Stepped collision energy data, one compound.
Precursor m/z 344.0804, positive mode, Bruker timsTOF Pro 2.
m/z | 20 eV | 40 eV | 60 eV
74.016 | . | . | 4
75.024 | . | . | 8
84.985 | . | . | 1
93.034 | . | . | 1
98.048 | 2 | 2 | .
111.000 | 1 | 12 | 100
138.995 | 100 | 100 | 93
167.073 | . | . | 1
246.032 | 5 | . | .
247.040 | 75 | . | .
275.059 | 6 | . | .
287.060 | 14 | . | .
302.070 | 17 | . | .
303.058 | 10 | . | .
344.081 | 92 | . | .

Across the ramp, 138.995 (C7H4ClO+) is the base peak at the low end and 111.000 (C6H4Cl+) at the high end.
adduct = [M+H]+
fragments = 302.070 C15H13ClN3O2+; 138.995 C7H4ClO+; 111.000 C6H4Cl+
formula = C17H14ClN3O3
smiles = Cc1noc(COc2ccc(NC(=O)c3ccccc3Cl)cc2)n1
